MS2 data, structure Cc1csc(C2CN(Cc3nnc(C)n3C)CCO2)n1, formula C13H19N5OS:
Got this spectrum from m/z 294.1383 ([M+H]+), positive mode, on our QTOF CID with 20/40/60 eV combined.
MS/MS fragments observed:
Mass, Rel. Int. (%), ion
73.012, 3, 
84.046, 5, C4H6NO+
98.062, 14, C5H8NO+
100.023, 4, C4H6NS+
110.072, 9, C5H8N3+
112.023, 5, C5H6NS+
114.038, 5, C5H8NS+
124.022, 2, C6H6NS+
126.038, 71, C6H8NS+
138.038, 3, C7H8NS+
153.114, 8, C7H13N4+
167.064, 3, C8H11N2S+
169.080, 8, C8H13N2S+
195.125, 39, C9H15N4O+
197.075, 100, C9H13N2OS+
294.139, 45, C13H20N5OS+
